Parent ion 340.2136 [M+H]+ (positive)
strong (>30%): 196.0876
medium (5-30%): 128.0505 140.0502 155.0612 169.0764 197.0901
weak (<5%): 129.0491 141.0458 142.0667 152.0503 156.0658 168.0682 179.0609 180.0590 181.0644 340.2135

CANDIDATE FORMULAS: C19H25N5O (+1.2 ppm), C15H30FNO6 (+1.8 ppm), C19H33NS2 (+2.6 ppm); 23 CHNOPSFCl formulas within 10 ppm
FORMULA: C19H25N5O
RDBE: 10
GROUPS: secondary amine; tertiary amine; nitrile; benzene ring; morpholine; pyrazole
SMILES: CC(NCc1cn(C)nc1-c1ccc(C#N)cc1)C1CN(C)CCO1
INSTRUMENT: Bruker timsTOF Pro 2
COLLISION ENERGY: 20/40/60 eV combined
CCS: 182.9
